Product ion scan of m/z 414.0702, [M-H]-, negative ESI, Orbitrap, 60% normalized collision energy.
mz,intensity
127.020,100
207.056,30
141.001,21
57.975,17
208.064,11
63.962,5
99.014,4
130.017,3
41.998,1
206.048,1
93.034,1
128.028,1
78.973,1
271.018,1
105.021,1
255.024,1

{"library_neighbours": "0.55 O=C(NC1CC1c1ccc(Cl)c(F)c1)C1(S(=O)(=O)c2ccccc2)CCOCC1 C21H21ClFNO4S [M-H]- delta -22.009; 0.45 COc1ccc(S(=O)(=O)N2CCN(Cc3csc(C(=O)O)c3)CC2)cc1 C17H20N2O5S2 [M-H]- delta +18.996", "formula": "C18H17N5O3S2", "smiles": "CCc1nnc2sc(-c3ccc(OC)c(NS(=O)(=O)c4ccccc4)c3)nn12"}
